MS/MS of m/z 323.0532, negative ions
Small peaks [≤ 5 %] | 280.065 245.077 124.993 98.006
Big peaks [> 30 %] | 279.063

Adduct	[M-H]-
Candidate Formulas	C14H16N2O3S2 (+0.7 ppm), C10H17Cl2F3N2O2 (-4.4 ppm), C13H11F2N4O2P (+5.3 ppm), C16H17ClO3S (+5.5 ppm), C17H9F5O (+9.6 ppm); 95 CHNOPSFCl formulas within 10 ppm
Formula	C14H16N2O3S2
Fragments	279.063 C13H15N2OS2-
Neutral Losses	CO2 (carbon dioxide) to 279.063
Groups	carboxylic acid, amide, thiophene, thiazole
Smiles	CCC(C)(NC(=O)c1ccc(C(=O)O)s1)c1nc(C)cs1
Instrument	Bruker timsTOF Pro 2
Collision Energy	20/40/60 eV combined
Ccs	197.1
